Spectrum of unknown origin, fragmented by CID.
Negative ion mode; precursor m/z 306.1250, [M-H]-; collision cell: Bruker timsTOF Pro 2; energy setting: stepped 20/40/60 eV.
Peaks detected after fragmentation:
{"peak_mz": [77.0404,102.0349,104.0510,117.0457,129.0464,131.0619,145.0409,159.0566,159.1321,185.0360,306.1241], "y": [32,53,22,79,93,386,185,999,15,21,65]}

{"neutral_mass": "307.1321", "precursor_ion": "C18H16N3O2-", "fragments": "159.0566 C9H7N2O-, 145.0409 C8H5N2O-, 131.0619 C8H7N2-, 129.0464 C8H5N2-, 117.0457 C7H5N2-", "formula": "C18H17N3O2", "rdbe": "12", "groups": "amide, benzene ring", "smiles": "Cc1cc(C)cc(NC(=O)Cn2c(=O)cnc3ccccc32)c1"}
